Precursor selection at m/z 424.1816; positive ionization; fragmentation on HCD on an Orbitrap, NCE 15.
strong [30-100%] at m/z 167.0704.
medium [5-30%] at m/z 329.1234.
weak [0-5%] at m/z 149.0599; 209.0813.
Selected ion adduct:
[M+NH4]+
Deduce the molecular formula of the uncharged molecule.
C17H26O11
Superclass/class:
Prenol lipids / Terpene glycosides
To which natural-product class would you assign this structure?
Terpenoids; Monoterpenoids; Iridoids monoterpenoids
Substructures:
ester, alcohol, glycoside
Identify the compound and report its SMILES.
CC(=O)OC1(C)CC(O)C2(O)C=COC(OC3OC(CO)C(O)C(O)C3O)C12
What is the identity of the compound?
8-O-Acetylharpagide
Occurrence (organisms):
Ajuga decumbens, Ajuga reptans, Scrophularia scorodonia, Ajuga taiwanensis, among others
